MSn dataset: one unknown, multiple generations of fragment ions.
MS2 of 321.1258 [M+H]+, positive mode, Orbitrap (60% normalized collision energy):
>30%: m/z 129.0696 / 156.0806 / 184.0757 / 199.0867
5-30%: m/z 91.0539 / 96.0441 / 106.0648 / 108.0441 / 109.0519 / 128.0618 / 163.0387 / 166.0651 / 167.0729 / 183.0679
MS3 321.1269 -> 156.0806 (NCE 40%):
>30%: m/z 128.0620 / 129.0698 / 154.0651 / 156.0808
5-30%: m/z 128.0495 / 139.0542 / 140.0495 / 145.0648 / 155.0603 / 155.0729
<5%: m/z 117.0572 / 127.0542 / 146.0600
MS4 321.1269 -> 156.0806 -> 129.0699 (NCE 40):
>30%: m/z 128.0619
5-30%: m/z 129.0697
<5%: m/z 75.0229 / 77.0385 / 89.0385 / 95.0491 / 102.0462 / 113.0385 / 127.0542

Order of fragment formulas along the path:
C16H21N2O3S+ -(C5H11NO3S)-> C11H10N+ -(CHN)-> C10H9+
FORMULA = C16H20N2O3S
SMILES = CCCS(=O)(=O)N(C)Cc1cccnc1Oc1ccccc1
NAME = N-METHYL-N-[(2-PHENOXYPYRIDIN-3-YL)METHYL]PROPANE-1-SULFONAMIDE
